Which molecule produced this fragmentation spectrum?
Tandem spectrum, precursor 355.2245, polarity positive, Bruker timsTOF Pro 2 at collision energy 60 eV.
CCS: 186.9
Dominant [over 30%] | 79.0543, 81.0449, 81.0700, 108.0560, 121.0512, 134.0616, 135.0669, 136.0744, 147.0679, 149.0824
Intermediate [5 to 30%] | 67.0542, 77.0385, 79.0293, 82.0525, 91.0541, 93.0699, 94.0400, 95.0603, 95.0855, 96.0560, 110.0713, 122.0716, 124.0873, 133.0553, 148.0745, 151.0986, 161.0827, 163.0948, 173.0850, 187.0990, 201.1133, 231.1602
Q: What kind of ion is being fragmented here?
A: [M+H]+
Q: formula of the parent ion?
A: C19H27N6O+
Q: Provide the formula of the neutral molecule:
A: C19H26N6O
Q: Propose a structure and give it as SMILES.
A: CCNc1nccnc1N1CC2CCCC2(c2nc(CC3CC3)no2)C1
